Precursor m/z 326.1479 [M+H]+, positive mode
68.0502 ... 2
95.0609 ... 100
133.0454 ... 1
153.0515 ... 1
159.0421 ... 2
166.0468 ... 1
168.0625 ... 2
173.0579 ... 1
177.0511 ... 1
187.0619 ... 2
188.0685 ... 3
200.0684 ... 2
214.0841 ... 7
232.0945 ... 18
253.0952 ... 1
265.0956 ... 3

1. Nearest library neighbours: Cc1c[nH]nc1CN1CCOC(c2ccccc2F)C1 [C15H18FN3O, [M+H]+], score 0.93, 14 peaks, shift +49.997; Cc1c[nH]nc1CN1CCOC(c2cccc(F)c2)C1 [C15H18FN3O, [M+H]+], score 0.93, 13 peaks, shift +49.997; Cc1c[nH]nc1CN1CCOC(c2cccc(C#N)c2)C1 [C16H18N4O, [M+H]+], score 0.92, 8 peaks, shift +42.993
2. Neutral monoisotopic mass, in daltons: 325.1402
3. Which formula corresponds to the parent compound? C16H18F3N3O
4. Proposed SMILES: Cc1c[nH]nc1CN1CCOC(c2cccc(C(F)(F)F)c2)C1
5. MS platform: Bruker timsTOF Pro 2
6. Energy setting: 40 eV
7. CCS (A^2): 178.4
